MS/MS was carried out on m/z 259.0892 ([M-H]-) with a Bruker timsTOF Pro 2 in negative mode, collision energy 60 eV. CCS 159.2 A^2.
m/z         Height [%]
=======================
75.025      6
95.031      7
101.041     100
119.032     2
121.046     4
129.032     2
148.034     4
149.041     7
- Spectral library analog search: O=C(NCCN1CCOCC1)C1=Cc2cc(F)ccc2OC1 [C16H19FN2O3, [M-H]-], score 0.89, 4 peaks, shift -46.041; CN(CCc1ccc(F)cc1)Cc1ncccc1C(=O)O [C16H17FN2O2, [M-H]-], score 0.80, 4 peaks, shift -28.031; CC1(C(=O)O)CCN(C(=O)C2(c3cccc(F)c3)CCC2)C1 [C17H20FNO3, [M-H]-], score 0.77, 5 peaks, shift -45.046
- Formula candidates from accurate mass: C14H13FN2O2 (+1.4 ppm), C6H17FN4O4S (+3.9 ppm), C12H18FO3P (-4.9 ppm), C6H18ClFN6S (-8.2 ppm), C9H16N4O3S (+8.3 ppm); 23 CHNOPSFCl formulas within 10 ppm
- So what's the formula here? C14H13FN2O2
- Precursor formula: C14H12FN2O2-
- Major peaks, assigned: 149.041 C9H6FO-, 148.034 C9H5FO-, 95.031 C6H4F-
- Compound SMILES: C(#N)C(C)CNC(=O)C1=Cc2cc(F)ccc2OC1
- Name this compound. N-(2-cyano-2-methylethyl)-6-fluoro-2H-chromene-3-carboxamide
